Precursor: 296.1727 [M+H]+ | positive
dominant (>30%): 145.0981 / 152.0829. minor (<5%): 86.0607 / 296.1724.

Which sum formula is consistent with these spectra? C13H21N5O3. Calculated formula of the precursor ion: C13H22N5O3+. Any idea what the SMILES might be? CCc1cc(NC(=O)N2CCOC(C(=O)NC)C2)n(C)n1. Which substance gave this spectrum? N4-(3-ethyl-1-methyl-1H-pyrazol-5-yl)-N2-methylmorpholine-2,4-dicarboxamide. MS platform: Bruker timsTOF Pro 2. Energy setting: 20 eV. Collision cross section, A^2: 168.8.
